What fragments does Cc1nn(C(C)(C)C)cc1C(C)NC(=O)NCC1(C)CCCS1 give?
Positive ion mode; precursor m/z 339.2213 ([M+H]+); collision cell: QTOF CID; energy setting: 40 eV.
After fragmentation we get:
DOMINANT, >30%: 109.0765 [C6H9N2+] 115.0581 [C6H11S+]
INTERMEDIATE, 5-30%: 83.0613 [C4H7N2+]
MINOR, <5%: 81.0706 [C6H9+] 158.0642 [C7H12NOS+]
